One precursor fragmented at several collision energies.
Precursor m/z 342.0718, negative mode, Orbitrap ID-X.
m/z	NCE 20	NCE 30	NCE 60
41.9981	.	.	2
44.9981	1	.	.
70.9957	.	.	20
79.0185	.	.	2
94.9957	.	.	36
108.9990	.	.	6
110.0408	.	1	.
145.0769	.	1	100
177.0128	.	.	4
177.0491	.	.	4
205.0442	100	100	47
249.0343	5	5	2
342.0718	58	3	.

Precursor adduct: [M-H]-. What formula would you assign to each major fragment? 205.0442 C10H9N2OS-. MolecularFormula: C17H14FN3O2S. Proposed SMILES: Cc1c(C(=O)Nc2ccc(F)cc2)sc2nc3n(c(=O)c12)CCC3.
